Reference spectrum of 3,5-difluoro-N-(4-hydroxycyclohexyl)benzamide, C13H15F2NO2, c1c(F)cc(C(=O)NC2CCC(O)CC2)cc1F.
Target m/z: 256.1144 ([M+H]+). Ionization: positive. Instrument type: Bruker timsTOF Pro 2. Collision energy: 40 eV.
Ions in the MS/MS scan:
    141.0149:100 (C7H3F2O+)
    81.0698:52 (C6H9+)
    113.0199:32 (C6H3F2+)
    158.0412:30 (C7H6F2NO+)
    79.0543:30 (C6H7+)
    115.0354:6 (C6H5F2+)
    77.0388:5 (C6H5+)
    140.0302:3 (C7H4F2N+)
Ion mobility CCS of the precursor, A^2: 159.1
